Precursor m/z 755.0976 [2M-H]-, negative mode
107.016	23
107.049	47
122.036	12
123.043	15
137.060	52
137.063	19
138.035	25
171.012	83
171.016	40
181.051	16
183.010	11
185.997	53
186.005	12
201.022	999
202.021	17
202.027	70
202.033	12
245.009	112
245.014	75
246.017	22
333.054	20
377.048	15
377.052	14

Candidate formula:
C16H14N2O7S
State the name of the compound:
5-[(5-cyano-2-hydroxyphenyl)sulfamoyl]-2,3-dimethoxybenzoic acid
2D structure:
COc1cc(S(=O)(=O)Nc2cc(C#N)ccc2O)cc(C(=O)O)c1OC
Instrument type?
Bruker timsTOF Pro 2
Energy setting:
60 eV
Collision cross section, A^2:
244.6
